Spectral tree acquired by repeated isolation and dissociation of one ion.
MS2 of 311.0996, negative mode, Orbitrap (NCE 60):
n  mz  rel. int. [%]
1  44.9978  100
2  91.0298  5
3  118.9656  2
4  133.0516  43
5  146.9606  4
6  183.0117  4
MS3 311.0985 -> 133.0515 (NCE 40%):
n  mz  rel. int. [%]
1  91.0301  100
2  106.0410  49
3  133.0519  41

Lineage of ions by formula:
C12H15N4O6- -(C6H10O6)-> C6H5N4-
1. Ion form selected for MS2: [M+HCOO]-
2. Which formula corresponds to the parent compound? C11H14N4O4
3. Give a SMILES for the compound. Nc1ncnc2c1ccn2C1OC(CO)C(O)C1O
4. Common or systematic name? tubercidin
